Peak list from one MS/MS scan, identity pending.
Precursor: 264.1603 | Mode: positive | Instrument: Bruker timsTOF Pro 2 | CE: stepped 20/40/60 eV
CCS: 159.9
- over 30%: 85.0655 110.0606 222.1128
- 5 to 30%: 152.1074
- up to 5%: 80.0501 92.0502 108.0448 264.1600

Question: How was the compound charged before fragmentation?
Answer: [M+H]+
Question: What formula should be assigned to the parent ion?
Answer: C15H22NO3+
Question: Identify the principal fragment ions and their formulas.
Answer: 222.1128 C12H16NO3+; 152.1074 C9H14NO+; 110.0606 C6H8NO+; 108.0448 C6H6NO+; 85.0655 C5H9O+; 80.0501 C5H6N+
Question: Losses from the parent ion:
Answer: C3H6 (propene) to 222.1128
Question: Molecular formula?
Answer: C15H21NO3
Question: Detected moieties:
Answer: amide; benzene ring
Question: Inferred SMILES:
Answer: CC(C)Oc1ccccc1NC(=O)C1OCCC1C
